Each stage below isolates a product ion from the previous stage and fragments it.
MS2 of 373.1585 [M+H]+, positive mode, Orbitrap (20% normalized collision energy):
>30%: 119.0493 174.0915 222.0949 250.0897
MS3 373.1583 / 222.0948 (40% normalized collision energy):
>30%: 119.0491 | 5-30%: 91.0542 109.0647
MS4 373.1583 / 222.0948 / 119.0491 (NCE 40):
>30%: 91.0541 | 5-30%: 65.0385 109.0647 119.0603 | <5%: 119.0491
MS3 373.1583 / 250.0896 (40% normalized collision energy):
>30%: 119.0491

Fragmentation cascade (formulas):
C20H25N2O3S+, minus C8H9NO2 gives C12H16NOS+, minus C4H9NS gives C8H7O+
C20H25N2O3S+, minus C7H9NO gives C13H16NO2S+
Neutral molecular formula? C20H24N2O3S. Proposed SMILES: COc1ccc(NC(=O)C(CCSC)NC(=O)c2ccc(C)cc2)cc1.
